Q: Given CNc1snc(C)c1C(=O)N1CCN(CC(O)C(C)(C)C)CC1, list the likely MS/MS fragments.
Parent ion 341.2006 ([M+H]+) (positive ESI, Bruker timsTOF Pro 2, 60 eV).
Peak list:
moderate, 5–30 %	74.0071,84.9754,113.1082
major, > 30 %	82.0302,86.0070,99.0927,114.0017,155.0281
Collision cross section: 190.0
